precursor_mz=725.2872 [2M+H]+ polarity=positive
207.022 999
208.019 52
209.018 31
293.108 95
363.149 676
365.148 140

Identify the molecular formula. C17H22N4O3S. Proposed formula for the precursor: C34H45N8O6S2+. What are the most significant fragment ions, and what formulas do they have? 363.149 C17H23N4O3S+, 207.022 C9H7N2O2S+. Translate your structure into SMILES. Cc1c(C(=O)N2CCN(C(=O)C(C)C)CC2)sc2ncn(C)c(=O)c12. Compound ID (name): 3,5-dimethyl-6-[4-(2-methylpropanoyl)piperazine-1-carbonyl]-3H,4H-thieno[2,3-d]pyrimidin-4-one. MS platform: Bruker timsTOF Pro 2. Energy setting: 20/40/60 eV combined. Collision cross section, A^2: 272.2.
